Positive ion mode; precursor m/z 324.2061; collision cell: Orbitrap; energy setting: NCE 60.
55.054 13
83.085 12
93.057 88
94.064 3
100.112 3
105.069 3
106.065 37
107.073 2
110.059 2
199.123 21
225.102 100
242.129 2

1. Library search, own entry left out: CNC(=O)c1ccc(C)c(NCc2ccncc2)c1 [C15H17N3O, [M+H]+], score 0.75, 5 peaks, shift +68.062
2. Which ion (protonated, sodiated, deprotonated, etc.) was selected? [M+H]+
3. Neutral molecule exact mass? 323.1998
4. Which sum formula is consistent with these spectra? C20H25N3O
5. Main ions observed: 225.102 C14H13N2O+, 199.123 C13H15N2+, 106.065 C7H8N+, 93.057 C6H7N+, 83.085 C6H11+, 55.054 C4H7+
6. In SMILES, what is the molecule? C(Cc1ccccn1)c1cccc(NC(=O)NC2CCCCC2)c1
